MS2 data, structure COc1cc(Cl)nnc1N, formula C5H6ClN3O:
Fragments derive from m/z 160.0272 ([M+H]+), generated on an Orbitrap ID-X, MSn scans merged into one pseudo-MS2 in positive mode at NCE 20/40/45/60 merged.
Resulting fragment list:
│ Mass │ I │ assignment │
│ 160.027 │ 100 │ C5H7ClN3O+ │
│ 145.004 │ 20 │ C4H4ClN3O+ │
│ 117.993 │ 8 │  │
│ 117.009 │ 13 │ C3H4ClN3+ │
│ 103.990 │ 26 │  │
│ 86.963 │ 2 │  │
│ 83.024 │ 3 │  │
│ 82.040 │ 4 │ C3H4N3+ │
│ 75.995 │ 3 │  │
│ 68.013 │ 29 │  │
│ 61.979 │ 17 │  │
│ 57.044 │ 3 │  │
│ 55.029 │ 5 │  │
│ 48.984 │ 4 │  │
│ 43.029 │ 4 │  │
│ 41.026 │ 3 │  │
